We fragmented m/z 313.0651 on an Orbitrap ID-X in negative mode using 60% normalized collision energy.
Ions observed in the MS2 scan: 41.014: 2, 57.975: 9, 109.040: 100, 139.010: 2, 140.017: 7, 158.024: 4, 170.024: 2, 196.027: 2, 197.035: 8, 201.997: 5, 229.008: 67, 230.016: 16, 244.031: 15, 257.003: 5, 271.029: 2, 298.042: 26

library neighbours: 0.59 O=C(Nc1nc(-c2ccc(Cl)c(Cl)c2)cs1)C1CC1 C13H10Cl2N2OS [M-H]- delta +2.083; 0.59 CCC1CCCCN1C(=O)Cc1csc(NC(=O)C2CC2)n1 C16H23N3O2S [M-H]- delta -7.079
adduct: [M-H]-
candidate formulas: C16H14N2O3S (-0.4 ppm), C12H18F3O2PS (+2.1 ppm), C11H17F2O6P (-2.2 ppm), C10H20Cl2N4OS (-3.5 ppm); 36 CHNOPSFCl formulas within 5 ppm
formula: C16H14N2O3S
fragments: 298.042 C15H10N2O3S-, 257.003 C12H5N2O3S-, 244.031 C12H8N2O2S-, 230.016 C11H6N2O2S-, 229.008 C11H5N2O2S-
smiles: COc1ccc2oc(-c3csc(NC(=O)C4CC4)n3)cc2c1
